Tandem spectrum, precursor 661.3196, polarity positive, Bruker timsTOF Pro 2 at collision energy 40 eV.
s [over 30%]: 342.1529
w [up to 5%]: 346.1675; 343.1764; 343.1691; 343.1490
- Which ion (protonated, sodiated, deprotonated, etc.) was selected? [2M+Na]+
- What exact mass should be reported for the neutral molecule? 319.1644
- Give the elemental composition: C15H21N5O3
